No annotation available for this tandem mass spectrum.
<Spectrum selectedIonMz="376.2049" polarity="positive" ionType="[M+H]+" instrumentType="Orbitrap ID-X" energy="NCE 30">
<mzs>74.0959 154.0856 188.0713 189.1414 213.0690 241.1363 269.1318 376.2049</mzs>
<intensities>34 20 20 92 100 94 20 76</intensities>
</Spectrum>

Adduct [M+H]+ -> M = 376.2049 - 1.0073 = 375.1976 Da
Accurate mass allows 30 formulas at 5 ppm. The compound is C20H29N3O2S (-1.1 ppm, 8 rings plus double bonds).
My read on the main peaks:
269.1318 C13H21N2O2S+, loss of C7H9N
241.1363 C12H21N2OS+, loss of C8H9NO
213.0690 C9H13N2O2S+, loss of C11H17N
189.1414 C9H21N2S+, loss of C11H9NO2
74.0959 C4H12N+, loss of C16H18N2O2S
Correct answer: CCCCN=C1SC(CC(=O)Nc2cccc(C)c2)C(=O)N1CCCC with formula C20H29N3O2S
